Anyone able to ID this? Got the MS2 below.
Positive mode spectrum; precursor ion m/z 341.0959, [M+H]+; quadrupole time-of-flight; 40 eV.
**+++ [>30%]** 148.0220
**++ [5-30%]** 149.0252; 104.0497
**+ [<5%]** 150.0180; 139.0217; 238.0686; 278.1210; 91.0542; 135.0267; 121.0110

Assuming [M+H]+, what neutral mass results? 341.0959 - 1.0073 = 340.0886 Da.
Accurate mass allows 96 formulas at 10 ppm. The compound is C18H16N2O3S (+1.4 ppm, 12 rings plus double bonds).
Assigned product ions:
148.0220 C8H6NS+, loss of C10H11NO3
104.0497 C7H6N+, loss of C11H11NO3S
Possible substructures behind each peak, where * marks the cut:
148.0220 *Cc1nc2ccccc2s1
The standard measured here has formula C18H16N2O3S and structure O=C(Cc1ccccc1)NCC(=O)OCc1nc2ccccc2s1.
